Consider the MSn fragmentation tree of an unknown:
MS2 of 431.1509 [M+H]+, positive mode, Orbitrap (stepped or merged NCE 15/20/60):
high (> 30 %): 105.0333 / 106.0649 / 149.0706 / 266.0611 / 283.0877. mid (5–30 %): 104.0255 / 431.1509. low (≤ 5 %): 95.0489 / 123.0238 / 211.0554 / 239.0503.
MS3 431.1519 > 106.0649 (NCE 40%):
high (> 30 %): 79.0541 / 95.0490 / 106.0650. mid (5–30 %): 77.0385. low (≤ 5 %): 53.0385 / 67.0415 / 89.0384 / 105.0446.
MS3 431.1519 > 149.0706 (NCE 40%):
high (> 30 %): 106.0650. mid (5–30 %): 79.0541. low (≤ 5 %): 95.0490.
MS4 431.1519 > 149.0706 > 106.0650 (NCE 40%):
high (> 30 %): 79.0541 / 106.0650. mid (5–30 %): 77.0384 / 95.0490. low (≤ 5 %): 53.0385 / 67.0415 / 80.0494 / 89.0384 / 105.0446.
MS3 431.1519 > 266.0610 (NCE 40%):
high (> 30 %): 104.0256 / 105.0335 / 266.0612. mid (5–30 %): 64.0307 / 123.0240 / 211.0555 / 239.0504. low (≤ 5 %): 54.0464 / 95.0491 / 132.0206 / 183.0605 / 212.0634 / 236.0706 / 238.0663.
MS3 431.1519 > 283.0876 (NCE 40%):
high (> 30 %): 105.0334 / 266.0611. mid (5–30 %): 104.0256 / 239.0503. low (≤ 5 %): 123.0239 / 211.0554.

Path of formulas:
C24H20FN4O3+ -(C17H12FN3O3)-> C7H8N+
C24H20FN4O3+ -(C16H11FN2O2)-> C8H9N2O+ -(CHNO)-> C7H8N+
C24H20FN4O3+ -(C8H11N3O)-> C16H9FNO2+
C24H20FN4O3+ -(C8H8N2O)-> C16H12FN2O2+
Based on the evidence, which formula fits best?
C24H19FN4O3
Structure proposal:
NC(=O)Nc1ccc(CNC(=O)c2ccccc2-c2ncc(-c3ccc(F)cc3)o2)cc1
